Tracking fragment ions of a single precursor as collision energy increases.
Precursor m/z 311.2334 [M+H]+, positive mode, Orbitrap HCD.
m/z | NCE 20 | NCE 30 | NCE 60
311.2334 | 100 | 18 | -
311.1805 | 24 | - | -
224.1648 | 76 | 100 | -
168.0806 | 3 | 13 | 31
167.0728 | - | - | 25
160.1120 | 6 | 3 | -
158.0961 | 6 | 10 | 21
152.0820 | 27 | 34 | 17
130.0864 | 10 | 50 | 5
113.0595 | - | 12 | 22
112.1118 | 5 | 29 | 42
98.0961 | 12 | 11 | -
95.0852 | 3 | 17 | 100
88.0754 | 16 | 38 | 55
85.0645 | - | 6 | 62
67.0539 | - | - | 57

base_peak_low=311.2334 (C17H31N2O3+); base_peak_high=95.0852 (C7H11+)
{"fragments": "224.1648 C13H22NO2+, 158.0961 C11H12N+, 130.0864 C6H12NO2+, 113.0595 C6H9O2+, 112.1118 C7H14N+, 98.0961 C6H12N+, 95.0852 C7H11+, 88.0754 C4H10NO+", "formula": "C17H30N2O3", "smiles": "O=C(NCC1(N2CCOCC2)CCCCC1)C1CCCOC1"}
